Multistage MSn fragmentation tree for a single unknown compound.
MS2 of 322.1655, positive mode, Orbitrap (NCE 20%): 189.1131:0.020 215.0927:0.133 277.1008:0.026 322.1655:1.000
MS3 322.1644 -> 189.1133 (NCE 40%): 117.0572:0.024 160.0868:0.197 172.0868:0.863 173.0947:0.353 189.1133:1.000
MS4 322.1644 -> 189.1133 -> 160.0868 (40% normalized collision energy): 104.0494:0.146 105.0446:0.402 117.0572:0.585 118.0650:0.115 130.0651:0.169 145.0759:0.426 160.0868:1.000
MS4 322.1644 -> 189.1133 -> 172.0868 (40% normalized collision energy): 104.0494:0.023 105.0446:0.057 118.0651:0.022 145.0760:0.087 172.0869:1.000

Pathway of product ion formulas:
C18H20N5O+ -(C8H7NO)-> C10H13N4+ -(CH3N)-> C9H10N3+
C18H20N5O+ -(C8H7NO)-> C10H13N4+ -(H3N)-> C10H10N3+
Q: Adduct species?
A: [M+H]+
Q: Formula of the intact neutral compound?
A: C18H19N5O
Q: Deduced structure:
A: Cc1ccccc1NC(=O)NCc1cc(-c2ccncc2)nn1C
